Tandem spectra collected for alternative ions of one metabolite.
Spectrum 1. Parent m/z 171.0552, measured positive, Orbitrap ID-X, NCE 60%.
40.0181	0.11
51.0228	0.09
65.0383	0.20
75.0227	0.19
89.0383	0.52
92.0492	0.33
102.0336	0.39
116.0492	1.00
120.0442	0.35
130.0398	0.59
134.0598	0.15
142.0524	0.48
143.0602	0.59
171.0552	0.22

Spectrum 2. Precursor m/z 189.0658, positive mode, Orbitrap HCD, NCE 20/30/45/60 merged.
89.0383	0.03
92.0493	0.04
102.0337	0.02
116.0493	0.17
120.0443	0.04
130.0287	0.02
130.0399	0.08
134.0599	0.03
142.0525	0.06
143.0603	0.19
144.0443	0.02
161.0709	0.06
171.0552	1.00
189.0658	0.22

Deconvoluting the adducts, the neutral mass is 188.0585 from 171.0552 as [M+H-H2O]+, 188.0585 from 189.0658 as [M+H]+.
- Chemical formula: C10H8N2O2
- Assign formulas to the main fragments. from the [M+H-H2O]+ precursor, 143.0602 C9H7N2+, 142.0524 C9H6N2+, 89.0383 C7H5+, 75.0227 C6H3+
- Name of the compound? 2-(1H-imidazol-2-yl)benzoic acid
- In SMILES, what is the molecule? O=C(O)c1ccccc1-c1ncc[nH]1
